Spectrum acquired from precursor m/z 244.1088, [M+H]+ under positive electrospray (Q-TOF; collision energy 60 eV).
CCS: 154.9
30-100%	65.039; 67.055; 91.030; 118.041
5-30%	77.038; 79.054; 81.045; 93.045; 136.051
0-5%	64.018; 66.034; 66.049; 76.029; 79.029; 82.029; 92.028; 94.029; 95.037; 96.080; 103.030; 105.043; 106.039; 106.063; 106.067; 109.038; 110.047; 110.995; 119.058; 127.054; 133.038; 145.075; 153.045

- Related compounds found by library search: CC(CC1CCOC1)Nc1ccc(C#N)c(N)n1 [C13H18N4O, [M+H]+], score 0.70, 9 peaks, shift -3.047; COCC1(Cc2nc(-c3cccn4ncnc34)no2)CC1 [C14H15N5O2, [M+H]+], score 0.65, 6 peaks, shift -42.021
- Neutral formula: C13H13N3O2
- For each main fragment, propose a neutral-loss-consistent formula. 93.045 C5H5N2+; 91.030 C5H3N2+; 81.045 C4H5N2+; 79.054 C6H7+; 67.055 C5H7+; 66.034 C4H4N+; 65.039 C5H5+; 64.018 C4H2N+
- Proposed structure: c1ccc(-c2noc(CC3C=CCC3)n2)c(=O)[nH]1
